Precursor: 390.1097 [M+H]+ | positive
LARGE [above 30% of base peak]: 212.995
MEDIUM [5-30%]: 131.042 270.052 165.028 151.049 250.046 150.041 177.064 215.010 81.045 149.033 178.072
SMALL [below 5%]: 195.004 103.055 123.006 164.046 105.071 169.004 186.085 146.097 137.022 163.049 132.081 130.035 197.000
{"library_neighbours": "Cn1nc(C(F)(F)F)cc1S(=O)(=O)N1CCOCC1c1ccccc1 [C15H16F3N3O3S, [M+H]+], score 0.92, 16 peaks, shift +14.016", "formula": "C16H18F3N3O3S", "fragments": "212.995 C5H4F3N2O2S+; 149.033 C5H4F3N2+; 103.055 C8H7+; 81.045 C4H5N2+", "smiles": "CC1CN(S(=O)(=O)c2cc(C(F)(F)F)nn2C)C(c2ccccc2)CO1", "instrument": "Bruker timsTOF Pro 2", "collision_energy": "40 eV", "ccs": "176.7"}
